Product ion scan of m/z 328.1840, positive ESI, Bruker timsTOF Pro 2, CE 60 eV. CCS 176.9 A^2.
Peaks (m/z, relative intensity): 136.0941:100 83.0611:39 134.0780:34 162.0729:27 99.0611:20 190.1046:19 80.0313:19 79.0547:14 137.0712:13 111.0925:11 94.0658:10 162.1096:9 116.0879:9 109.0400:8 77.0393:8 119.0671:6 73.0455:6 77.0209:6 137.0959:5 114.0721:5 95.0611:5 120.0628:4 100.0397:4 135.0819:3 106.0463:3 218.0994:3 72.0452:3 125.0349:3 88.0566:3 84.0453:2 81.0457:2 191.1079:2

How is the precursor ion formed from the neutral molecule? [M+H]+. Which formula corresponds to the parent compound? C16H23F2N3O2. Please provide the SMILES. O=C(CCc1nc(C2CCCC2)no1)N1CCCCC1C(F)F.
